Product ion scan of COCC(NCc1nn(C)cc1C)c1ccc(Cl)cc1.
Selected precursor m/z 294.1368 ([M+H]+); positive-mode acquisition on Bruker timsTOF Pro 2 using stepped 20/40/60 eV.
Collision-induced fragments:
above 30% of base peak | 109.077 [C6H9N2+]
5-30% | 169.042 [C9H10ClO+]
below 5% | 82.066 101.039 [C8H5+] 102.047 [C8H6+] 134.073 137.016 [C8H6Cl+] 294.138 [C15H21ClN3O+]
